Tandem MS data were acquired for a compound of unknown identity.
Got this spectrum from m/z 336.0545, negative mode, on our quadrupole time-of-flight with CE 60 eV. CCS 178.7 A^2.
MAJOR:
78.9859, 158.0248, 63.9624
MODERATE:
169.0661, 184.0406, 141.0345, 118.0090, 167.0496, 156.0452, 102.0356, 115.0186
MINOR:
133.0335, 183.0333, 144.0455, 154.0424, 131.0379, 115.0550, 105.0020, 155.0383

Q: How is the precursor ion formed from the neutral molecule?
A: [M-H]-
Q: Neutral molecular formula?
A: C15H15NO6S
Q: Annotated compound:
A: 5-(1-methanesulfonylcyclobutaneamido)-1-benzofuran-2-carboxylic acid
Q: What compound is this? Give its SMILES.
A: c1c(NC(=O)C2(S(C)(=O)=O)CCC2)ccc2oc(C(=O)O)cc12
